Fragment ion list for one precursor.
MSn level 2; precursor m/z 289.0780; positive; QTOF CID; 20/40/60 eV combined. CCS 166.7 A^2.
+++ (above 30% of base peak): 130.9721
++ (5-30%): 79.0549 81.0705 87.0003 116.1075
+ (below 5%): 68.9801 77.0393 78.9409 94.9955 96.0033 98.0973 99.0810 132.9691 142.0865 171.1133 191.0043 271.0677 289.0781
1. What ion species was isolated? [M+H]+
2. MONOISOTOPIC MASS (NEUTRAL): 288.0699
3. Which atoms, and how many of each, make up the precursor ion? C12H18ClN2O2S+
4. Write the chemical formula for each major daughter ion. 130.9721 C5H4ClS+; 116.1075 C6H14NO+; 81.0705 C6H9+
5. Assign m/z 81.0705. C6H9+
6. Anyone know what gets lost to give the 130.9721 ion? C7H14N2O2
7. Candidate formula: C12H17ClN2O2S
8. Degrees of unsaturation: 5
9. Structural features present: alcohol, urea, thiophene, aryl chloride
10. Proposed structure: C(NC(=O)NC1CCC(CO)C1)c1ccc(Cl)s1
